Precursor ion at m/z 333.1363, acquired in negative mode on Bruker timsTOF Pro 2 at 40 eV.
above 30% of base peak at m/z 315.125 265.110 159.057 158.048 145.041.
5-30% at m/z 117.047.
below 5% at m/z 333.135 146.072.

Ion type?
[M-H]-
Formula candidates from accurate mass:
C19H18N4O2 (+1.8 ppm), C16H22ClF3N2 (+3.6 ppm), C10H25Cl2FN6O (-4.5 ppm); 58 CHNOPSFCl formulas within 10 ppm
Formula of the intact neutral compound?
C19H18N4O2
Give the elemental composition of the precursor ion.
C19H17N4O2-
What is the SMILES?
CC1CC(=O)Nc2ccccc2N1Cc1nc2ccccc2c(=O)[nH]1
